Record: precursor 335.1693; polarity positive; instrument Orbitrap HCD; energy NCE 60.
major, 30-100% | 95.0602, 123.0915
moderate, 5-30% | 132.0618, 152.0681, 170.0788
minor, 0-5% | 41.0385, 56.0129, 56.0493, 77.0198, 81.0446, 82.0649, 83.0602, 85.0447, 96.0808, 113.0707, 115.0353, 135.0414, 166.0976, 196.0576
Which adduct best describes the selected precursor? [M+H]+. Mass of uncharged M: 334.1617. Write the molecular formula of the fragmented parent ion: C14H22F3N4O2+. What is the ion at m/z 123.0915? C7H11N2+. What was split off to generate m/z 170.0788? C8H11N3O. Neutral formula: C14H21F3N4O2. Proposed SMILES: Cc1cc(CC(C)NC(=O)N2CCC(O)(C(F)(F)F)CC2)n[nH]1.
